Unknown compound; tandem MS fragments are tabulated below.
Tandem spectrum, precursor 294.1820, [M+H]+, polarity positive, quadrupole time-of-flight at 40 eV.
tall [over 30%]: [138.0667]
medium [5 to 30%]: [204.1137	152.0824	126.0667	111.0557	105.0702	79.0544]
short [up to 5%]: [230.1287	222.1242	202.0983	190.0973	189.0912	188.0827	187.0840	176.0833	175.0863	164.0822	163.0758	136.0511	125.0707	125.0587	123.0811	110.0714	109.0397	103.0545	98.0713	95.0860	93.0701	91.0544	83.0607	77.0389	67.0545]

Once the [M+H]+ adduct is accounted for, M = 294.1820 - 1.0073 = 293.1747 Da.
Formula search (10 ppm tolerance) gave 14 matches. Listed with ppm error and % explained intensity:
C8H23N9OS +0.3 ppm, 25%
C15H23N3O3 +2.7 ppm, 93%
C9H24N7O2P +6.2 ppm, 37%
C8H20FN9O2 +7.9 ppm, 36%
C10H21F2N7O -9.7 ppm, 30%
best_formula=C15H23N3O3 ppm_error=+2.7 rdbe=6
Interpretation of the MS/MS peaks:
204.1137 C11H14N3O+, loss of C4H10O2
152.0824 C7H10N3O+, loss of C8H14O2
138.0667 C6H8N3O+, loss of C9H16O2
126.0667 C5H8N3O+, loss of C10H16O2
111.0557 C5H7N2O+, loss of C10H17NO2
The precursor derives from 3-{1-ethoxy-3-hydroxy-7-azaspiro[3.5]nonan-7-yl}-1-methyl-1,2-dihydropyrazin-2-one (C15H23N3O3), SMILES CCOC1CC(O)C12CCN(c1nccn(C)c1=O)CC2.
